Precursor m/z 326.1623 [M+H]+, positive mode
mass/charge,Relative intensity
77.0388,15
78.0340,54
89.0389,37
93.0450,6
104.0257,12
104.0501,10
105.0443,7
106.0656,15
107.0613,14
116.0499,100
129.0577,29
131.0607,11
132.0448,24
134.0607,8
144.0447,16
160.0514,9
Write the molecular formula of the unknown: C17H19N5O2. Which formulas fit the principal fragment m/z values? 129.0577 C9H7N+; 116.0499 C8H6N+; 89.0389 C7H5+. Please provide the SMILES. CN(C)C(=O)c1ccccc1NCCn1nc2ccccn2c1=O. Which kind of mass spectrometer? Bruker timsTOF Pro 2. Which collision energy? 60 eV. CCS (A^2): 167.4.
